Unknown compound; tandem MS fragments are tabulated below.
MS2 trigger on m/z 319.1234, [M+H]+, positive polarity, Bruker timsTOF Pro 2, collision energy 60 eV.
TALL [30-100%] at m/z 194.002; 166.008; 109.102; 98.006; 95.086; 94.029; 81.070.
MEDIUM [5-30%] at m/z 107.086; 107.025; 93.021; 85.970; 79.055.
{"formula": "C15H18N4O2S", "smiles": "O=C(Nc1nnc(-c2ccco2)s1)N1CC2CCCCC2C1", "name": "N-[5-(furan-2-yl)-1,3,4-thiadiazol-2-yl]-octahydro-1H-isoindole-2-carboxamide"}
